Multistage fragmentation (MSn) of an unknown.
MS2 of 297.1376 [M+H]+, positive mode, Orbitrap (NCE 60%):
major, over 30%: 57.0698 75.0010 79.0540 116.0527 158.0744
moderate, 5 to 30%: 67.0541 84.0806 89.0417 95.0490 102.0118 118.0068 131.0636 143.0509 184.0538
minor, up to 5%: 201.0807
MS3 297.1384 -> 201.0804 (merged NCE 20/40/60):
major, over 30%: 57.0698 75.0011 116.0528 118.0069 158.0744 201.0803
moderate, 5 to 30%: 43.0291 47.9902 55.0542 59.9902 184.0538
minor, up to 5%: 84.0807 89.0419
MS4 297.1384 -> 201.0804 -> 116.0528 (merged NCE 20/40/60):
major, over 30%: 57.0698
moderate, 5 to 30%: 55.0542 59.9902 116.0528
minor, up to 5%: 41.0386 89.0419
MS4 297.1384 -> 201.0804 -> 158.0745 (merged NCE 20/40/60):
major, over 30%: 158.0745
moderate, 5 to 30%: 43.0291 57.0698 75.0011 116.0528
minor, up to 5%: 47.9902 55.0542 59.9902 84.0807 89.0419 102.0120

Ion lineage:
C13H21N4O2S+ -(C6H8O)-> C7H13N4OS+ -(CHNO)-> C6H12N3S+
Formula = C13H20N4O2S
Smiles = CC(C)(C)c1nsc(NC(=O)NC2C=CC(CO)C2)n1
